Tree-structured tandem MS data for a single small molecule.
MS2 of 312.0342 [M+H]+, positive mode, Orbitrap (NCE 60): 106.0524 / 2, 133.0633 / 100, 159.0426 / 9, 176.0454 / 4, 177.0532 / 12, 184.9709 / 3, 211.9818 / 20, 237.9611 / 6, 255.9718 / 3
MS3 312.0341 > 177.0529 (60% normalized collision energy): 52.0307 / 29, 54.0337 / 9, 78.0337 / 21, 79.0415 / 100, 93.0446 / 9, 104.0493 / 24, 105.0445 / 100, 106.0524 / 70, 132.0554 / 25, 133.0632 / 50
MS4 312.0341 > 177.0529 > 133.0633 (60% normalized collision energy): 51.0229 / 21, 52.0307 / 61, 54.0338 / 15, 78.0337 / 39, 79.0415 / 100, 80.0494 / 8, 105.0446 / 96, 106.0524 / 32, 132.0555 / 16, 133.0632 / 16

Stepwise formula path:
C12H15BrN3O2+ -(C4H8Br)-> C8H7N3O2+ -(CO2)-> C7H7N3+
FORMULA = C12H14BrN3O2
SMILES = CC(C)(C)OC(=O)Nc1cc2cn[nH]c2cc1Br
